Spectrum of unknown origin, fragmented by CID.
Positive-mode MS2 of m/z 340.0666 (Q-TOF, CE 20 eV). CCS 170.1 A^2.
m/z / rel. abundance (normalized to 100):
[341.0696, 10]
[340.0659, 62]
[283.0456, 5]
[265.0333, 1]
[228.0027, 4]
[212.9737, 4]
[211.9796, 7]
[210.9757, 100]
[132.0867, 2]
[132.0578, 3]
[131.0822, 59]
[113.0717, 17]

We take [M+H]+, so the intact neutral weighs 340.0666 - 1.0073 = 339.0593 Da.
Elemental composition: C14H18BrN3O2, +3.2 ppm, RDBE 7.
Observed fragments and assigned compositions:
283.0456 C12H16BrN2O+, loss of C2H3NO
228.0027 C9H11BrNO+, loss of C5H8N2O
210.9757 C9H8BrO+, loss of C5H11N3O
113.0717 C5H9N2O+, loss of C9H10BrNO
Pieces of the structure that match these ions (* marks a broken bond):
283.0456 *NC1CN(C(=O)c2cc(Br)ccc2CC)C1
228.0027 *N(*)C(=O)c1cc(Br)ccc1CC
210.9757 *C(=O)c1cc(Br)ccc1CC
113.0717 *CC(C*)NC(=O)NC
The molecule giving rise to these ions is CCc1ccc(Br)cc1C(=O)N1CC(NC(=O)NC)C1 (C14H18BrN3O2).
